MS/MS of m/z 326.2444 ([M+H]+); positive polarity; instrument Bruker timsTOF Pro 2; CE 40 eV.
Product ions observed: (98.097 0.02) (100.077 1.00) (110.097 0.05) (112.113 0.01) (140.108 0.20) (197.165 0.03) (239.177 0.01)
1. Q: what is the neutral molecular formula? C17H31N3O3
2. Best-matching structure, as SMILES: CC(C(=O)NCC1CCCO1)N1CCC(CN2CCOCC2)C1
